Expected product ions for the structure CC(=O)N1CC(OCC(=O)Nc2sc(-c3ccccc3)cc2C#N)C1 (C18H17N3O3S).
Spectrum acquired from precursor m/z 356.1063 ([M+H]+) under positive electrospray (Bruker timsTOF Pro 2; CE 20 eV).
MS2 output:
ions <- data.frame(mzs = c(227.0640, 239.0644, 241.0438, 259.0539, 297.0699, 314.0963, 315.0946, 356.1070),
  intensities = c(10, 9, 8, 9, 19, 100, 24, 37))
CCS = 254.8
